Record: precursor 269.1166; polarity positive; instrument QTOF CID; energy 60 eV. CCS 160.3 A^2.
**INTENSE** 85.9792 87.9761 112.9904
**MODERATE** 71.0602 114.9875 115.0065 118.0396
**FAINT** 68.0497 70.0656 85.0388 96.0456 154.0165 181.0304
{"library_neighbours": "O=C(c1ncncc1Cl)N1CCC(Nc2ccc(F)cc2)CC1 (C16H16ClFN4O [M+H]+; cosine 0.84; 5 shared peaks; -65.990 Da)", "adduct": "[M+H]+", "formula": "C12H17ClN4O", "fragments": "154.0165 C6H5ClN3+; 115.0065 C4H4ClN2+; 112.9904 C4H2ClN2+; 70.0656 C4H8N+", "rdbe": "6", "smiles": "CCCN(C(=O)c1ncncc1Cl)C1CCNC1"}
